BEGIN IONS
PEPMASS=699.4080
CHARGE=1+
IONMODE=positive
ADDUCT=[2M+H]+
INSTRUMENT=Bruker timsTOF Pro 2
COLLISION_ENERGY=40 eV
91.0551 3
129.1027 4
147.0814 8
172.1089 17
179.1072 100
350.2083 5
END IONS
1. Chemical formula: C18H27N3O4
2. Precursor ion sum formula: C36H55N6O8+
3. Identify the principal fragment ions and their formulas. 350.2083 C18H28N3O4+, 179.1072 C11H15O2+, 172.1089 C7H14N3O2+, 147.0814 C10H11O+, 129.1027 C6H13N2O+
4. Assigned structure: CCOc1ccc(C(COC)NC(=O)NC2CCC(=O)N(C)C2)cc1
